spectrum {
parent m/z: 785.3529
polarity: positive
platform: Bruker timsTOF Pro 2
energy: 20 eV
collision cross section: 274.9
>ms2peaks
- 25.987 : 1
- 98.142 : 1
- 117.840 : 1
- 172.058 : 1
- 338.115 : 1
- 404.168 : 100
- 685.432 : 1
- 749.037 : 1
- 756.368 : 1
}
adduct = [2M+Na]+
formula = C20H23N5O3
